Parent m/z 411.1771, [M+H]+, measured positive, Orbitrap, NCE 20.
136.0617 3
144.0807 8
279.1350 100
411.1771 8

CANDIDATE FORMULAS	C20H22N6O4 (-1.0 ppm), C13H28ClN8O3P (-3.0 ppm), C20H33ClF2S2 (+4.4 ppm); 73 CHNOPSFCl formulas within 5 ppm
FORMULA	C20H22N6O4
FRAGMENTS	279.1350 C15H15N6+; 144.0807 C10H10N+; 136.0617 C5H6N5+
DIAGNOSTIC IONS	136.0617 = protonated adenine
SMILES	N(CCc1c[nH]c2ccccc12)c1ncnc2c1ncn2C1OC(CO)C(O)C1O
NAME	A2AR-agonist-1
